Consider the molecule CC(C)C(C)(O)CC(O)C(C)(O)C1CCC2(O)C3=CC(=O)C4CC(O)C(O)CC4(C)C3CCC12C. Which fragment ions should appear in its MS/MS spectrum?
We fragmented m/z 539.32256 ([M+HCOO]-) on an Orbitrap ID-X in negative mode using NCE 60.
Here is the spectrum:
44.99785 (30%)
85.02909 (12%) "C4H5O2-"
87.04480 (100%) "C4H7O2-"
